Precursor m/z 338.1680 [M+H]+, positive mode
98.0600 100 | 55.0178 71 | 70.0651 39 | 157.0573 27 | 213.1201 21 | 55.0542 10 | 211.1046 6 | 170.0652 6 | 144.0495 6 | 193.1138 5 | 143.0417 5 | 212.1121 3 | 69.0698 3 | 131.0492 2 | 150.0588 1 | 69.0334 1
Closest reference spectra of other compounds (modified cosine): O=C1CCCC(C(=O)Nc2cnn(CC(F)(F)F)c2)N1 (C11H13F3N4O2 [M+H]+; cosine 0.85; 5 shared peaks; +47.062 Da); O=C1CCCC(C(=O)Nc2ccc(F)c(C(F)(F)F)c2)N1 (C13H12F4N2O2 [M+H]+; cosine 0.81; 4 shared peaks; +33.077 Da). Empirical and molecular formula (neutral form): C17H21F2N3O2. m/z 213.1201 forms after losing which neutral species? C6H7NO2. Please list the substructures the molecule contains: amide; lactam; aniline nitrogen; benzene ring; piperidine; aryl fluoride. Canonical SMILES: O=C1CCCC(C(=O)Nc2cc(F)c(F)cc2N2CCCCC2)N1. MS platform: Orbitrap ID-X. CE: NCE 60%.
